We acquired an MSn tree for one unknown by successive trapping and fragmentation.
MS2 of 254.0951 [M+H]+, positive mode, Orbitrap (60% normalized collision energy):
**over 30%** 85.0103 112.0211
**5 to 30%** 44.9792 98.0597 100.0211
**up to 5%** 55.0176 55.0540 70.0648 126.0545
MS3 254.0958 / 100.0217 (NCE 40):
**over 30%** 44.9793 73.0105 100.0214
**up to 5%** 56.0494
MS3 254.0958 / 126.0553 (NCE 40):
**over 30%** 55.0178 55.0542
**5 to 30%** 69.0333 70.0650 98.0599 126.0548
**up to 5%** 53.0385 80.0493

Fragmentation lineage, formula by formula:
C11H16N3O2S+, minus C7H10N2O2 gives C4H6NS+
C11H16N3O2S+, minus C5H8N2S gives C6H8NO2+
formula	C11H15N3O2S
smiles	Cc1ncsc1CNC(=O)C1CCNC(=O)C1
